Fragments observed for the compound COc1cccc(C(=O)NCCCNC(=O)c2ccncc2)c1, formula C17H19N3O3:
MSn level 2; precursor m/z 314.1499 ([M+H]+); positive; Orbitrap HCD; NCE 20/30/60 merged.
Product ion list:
135.044 : 999 "C8H7O2+", 314.150 : 419 "C17H20N3O3+", 125.059 : 290, 163.087 : 118 "C9H11N2O+", 107.049 : 71 "C7H7O+", 95.049 : 70 "C6H7O+", 192.102 : 65 "C11H14NO2+", 162.103 : 64 "C9H12N3+"
